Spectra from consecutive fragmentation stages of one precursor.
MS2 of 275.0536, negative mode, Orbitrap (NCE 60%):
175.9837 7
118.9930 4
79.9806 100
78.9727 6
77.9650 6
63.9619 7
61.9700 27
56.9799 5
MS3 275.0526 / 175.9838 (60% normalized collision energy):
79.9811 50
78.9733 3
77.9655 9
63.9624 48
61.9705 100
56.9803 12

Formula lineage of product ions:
C10H15N2O3S2-, minus C5H9NO gives C5H6NO2S2-
ADDUCT	[M-H]-
FORMULA	C10H16N2O3S2
SMILES	O=S(N)(=O)c1cc(C(=O)NC(C)CC)sc1C
